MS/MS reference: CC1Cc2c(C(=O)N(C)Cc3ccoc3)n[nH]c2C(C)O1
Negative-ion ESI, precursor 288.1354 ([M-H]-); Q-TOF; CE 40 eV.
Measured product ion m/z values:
107.0611 100
201.0913 46
164.0833 46
110.0610 37
134.0604 35
244.1080 32
148.0645 29
134.0480 16
91.0193 13
158.0479 10
92.0507 9
187.0884 6
Collision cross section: 172.0
